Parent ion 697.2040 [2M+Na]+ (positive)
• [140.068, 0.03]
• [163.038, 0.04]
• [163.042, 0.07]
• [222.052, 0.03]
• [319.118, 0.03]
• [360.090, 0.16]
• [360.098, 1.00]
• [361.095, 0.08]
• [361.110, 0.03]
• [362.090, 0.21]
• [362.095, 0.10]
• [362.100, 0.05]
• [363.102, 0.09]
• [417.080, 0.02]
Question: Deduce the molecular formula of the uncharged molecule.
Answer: C17H20ClNO4
Question: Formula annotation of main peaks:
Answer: 163.038 C7H8NaO3+
Question: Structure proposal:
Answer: O=C(O)CC1(CC(=O)N2CCC(O)C2c2ccc(Cl)cc2)CC1
Question: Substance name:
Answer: rac-2-(1-{2-[(2R,3R)-2-(4-chlorophenyl)-3-hydroxypyrrolidin-1-yl]-2-oxoethyl}cyclopropyl)acetic acid
Question: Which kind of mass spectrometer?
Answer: Bruker timsTOF Pro 2
Question: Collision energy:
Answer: 40 eV
Question: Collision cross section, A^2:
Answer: 243.4
